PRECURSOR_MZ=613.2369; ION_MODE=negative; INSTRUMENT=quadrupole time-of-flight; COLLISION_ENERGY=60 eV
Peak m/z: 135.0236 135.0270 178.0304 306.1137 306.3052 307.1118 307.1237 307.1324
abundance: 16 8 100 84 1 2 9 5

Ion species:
[2M-H]-
So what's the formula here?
C16H18FNO4
Functional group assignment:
carboxylic acid; amide; benzene ring; furan; aryl fluoride
Which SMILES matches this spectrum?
CCC(CC)(CNC(=O)c1cc2cccc(F)c2o1)C(=O)O
What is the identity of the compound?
2-ethyl-2-{[(7-fluoro-1-benzofuran-2-yl)formamido]methyl}butanoic acid
